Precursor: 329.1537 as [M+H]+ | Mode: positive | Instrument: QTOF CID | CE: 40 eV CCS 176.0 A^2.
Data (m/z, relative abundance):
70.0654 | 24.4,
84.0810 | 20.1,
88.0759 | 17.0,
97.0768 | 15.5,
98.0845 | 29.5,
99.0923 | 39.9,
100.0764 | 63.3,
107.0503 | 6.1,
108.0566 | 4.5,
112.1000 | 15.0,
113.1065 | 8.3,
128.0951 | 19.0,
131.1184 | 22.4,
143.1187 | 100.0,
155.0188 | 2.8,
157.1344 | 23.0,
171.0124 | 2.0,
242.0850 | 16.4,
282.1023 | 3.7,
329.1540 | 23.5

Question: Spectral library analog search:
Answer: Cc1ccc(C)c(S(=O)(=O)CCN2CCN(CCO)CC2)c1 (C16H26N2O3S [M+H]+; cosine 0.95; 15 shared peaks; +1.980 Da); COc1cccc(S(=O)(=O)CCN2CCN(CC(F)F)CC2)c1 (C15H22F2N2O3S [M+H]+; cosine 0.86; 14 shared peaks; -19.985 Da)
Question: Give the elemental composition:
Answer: C15H24N2O4S
Question: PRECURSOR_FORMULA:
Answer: C15H25N2O4S+
Question: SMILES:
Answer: COc1cccc(S(=O)(=O)CCN2CCN(CCO)CC2)c1
